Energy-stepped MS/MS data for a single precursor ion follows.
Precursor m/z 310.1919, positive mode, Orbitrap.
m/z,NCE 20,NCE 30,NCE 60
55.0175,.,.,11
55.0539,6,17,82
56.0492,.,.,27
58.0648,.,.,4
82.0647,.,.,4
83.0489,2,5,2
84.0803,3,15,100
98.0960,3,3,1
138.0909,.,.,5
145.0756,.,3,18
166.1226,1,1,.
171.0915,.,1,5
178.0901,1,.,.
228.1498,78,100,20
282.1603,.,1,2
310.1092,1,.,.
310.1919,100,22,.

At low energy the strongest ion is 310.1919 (C19H24N3O+), but at high energy 84.0803 (C5H10N+) outgrows it.
{"adduct": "[M+H]+", "formula": "C19H23N3O", "smiles": "O=C(C1CCC1)N1CCC(c2cnn(-c3ccccc3)c2)CC1", "name": "1-CYCLOBUTANECARBONYL-4-(1-PHENYL-1H-PYRAZOL-4-YL)PIPERIDINE"}
